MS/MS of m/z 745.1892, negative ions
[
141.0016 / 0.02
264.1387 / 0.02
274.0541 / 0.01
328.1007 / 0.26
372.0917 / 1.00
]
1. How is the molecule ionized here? [2M-H]-
2. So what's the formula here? C19H19NO5S
3. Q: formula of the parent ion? C38H37N2O10S2-
4. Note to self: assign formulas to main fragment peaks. 372.0917 C19H18NO5S-, 328.1007 C18H18NO3S-
5. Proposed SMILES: O=C(O)C1CCN(C(=O)c2cccc(CS(=O)(=O)c3ccccc3)c2)C1
6. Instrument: Bruker timsTOF Pro 2
7. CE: 20/40/60 eV combined
8. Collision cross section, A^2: 250.9
